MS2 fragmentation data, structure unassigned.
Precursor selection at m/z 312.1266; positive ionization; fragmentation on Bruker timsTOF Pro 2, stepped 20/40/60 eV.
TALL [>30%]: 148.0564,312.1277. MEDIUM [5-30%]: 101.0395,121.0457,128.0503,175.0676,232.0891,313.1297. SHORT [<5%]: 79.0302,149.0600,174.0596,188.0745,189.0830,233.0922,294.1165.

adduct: [M+H]+
neutral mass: 311.1182
precursor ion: C16H15FN5O+
formula: C16H14FN5O
rdbe: 12
groups: amide, benzene ring, imidazole, aryl fluoride
smiles: Cc1nccn1-c1ccc(F)cc1CNC(=O)c1cnccn1
